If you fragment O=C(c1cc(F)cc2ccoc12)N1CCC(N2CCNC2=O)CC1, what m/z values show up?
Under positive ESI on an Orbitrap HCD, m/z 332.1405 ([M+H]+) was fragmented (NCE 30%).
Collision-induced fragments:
mz[152.1178]=0.07
mz[163.0186]=1.00
mz[246.0923]=0.07
mz[332.1404]=0.03
